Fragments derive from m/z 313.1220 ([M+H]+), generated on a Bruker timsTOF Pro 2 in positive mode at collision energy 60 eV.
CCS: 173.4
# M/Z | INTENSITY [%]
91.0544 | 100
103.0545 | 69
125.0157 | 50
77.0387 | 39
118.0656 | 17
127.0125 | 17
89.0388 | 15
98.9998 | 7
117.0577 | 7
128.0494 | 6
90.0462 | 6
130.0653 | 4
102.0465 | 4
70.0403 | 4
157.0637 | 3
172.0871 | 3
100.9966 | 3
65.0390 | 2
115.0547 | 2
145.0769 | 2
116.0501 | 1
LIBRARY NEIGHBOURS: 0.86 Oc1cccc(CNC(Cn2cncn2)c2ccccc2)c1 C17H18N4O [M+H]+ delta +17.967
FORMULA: C17H17ClN4
FRAGMENTS: 125.0157 C7H6Cl+, 118.0656 C8H8N+, 103.0545 C8H7+, 91.0544 C7H7+, 77.0387 C6H5+
SMILES: Clc1cccc(CNC(Cn2cncn2)c2ccccc2)c1
NAME: [(3-chlorophenyl)methyl][1-phenyl-2-(1H-1,2,4-triazol-1-yl)ethyl]amine
